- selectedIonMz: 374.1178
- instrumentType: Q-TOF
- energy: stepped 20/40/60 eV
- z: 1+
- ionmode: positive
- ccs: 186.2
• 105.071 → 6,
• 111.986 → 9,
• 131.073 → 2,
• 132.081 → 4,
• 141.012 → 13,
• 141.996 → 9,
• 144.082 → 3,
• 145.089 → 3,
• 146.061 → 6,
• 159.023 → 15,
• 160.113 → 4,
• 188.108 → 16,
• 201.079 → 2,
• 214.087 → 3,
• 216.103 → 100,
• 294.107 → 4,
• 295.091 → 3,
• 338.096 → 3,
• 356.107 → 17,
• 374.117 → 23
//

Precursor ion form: [M+H]+
State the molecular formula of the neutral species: C18H19N3O4S
Give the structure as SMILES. Cc1ccc(N2CCC(C(=O)NCc3nc(C(=O)O)cs3)C2=O)cc1C
